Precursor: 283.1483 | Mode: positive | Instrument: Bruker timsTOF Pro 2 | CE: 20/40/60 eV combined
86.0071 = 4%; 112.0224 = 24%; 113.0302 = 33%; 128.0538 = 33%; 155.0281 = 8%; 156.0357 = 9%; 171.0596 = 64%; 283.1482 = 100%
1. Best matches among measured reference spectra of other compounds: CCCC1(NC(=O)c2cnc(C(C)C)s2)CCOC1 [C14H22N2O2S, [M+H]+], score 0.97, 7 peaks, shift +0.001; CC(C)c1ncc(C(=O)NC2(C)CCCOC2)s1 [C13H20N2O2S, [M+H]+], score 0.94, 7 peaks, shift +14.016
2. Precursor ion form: [M+H]+
3. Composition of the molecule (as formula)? C14H22N2O2S
4. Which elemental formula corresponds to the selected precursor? C14H23N2O2S+
5. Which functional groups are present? amide; thiazole
6. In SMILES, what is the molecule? CCC1(NC(=O)c2cnc(C(C)C)s2)CCOCC1
7. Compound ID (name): N-(4-ethyloxan-4-yl)-2-(propan-2-yl)-1,3-thiazole-5-carboxamide
